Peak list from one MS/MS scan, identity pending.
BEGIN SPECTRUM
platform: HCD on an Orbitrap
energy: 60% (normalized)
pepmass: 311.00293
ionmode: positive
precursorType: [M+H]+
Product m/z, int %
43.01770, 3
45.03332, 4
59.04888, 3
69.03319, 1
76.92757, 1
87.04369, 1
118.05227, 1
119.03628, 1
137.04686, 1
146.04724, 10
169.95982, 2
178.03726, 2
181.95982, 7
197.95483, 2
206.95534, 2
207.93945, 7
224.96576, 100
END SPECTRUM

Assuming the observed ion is [M+H]+, M is 311.00293 - 1.0073 = 309.9957 Da.
Elemental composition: C12H11BrN2O3, +1.1 ppm, RDBE 8.
Fragment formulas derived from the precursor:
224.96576 C8H6BrN2O+, loss of C4H6O2
207.93945 C8H3BrNO+, loss of C4H9NO2
146.04724 C8H6N2O+, loss of C4H6BrO2
59.04888 C3H7O+, loss of C9H5BrN2O2
45.03332 C2H5O+, loss of C10H7BrN2O2
Best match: CC(Cn1cnc2ccc(Br)cc2c1=O)C(=O)O [C12H11BrN2O3]
Isomeric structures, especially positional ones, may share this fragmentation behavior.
